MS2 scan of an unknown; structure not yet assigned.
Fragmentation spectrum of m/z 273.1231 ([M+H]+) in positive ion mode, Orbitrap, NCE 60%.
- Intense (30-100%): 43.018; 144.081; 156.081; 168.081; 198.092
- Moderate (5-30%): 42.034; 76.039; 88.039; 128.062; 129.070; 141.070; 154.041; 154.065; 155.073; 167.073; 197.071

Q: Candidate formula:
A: C15H16N2O3
Q: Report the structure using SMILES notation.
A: CC(=O)c1ccc2cc(NCC(N)C(=O)O)ccc2c1
Q: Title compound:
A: L-ANAP
